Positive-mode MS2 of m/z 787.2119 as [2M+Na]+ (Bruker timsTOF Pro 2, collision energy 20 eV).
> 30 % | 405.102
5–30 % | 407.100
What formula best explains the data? C18H23ClN2O3S.
